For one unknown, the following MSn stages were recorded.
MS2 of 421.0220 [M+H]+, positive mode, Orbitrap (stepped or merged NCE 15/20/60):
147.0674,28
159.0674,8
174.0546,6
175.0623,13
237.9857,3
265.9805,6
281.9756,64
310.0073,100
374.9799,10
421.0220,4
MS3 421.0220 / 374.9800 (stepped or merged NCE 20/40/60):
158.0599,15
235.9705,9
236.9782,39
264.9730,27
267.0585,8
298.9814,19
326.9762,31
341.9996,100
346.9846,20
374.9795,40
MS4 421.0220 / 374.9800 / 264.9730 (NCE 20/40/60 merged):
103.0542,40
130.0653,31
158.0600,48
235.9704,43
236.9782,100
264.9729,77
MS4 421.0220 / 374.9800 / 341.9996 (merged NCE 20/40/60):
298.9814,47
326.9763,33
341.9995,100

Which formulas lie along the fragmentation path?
C18H18BrN2O3S+, minus C2H6O gives C16H12BrN2O2S+, minus C5H4NS gives C11H8BrNO2+
C18H18BrN2O3S+, minus C2H6O gives C16H12BrN2O2S+, minus HS gives C16H11BrN2O2+
{"formula": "C18H17BrN2O3S", "smiles": "CCOC(=O)c1c(CSc2ccccn2)n(C)c2cc(Br)c(O)cc12"}
